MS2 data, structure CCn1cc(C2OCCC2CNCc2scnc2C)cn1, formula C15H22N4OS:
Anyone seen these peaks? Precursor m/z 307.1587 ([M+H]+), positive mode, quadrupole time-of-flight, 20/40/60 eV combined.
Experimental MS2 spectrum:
73.0103 11
81.0447 12
85.0106 6
100.0217 88
109.0762 17
112.0220 44
121.0769 7
141.0483 39
149.1088 6
165.1043 10
167.1185 100
307.1598 61
